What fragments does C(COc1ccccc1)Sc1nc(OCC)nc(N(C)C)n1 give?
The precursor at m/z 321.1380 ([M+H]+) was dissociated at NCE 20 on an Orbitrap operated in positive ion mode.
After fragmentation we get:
321.1380[100%] "C15H21N4O2S+"
199.0647[44%] "C7H11N4OS+"
293.1070[31%] "C13H17N4O2S+"
227.0962[9%] "C9H15N4OS+"
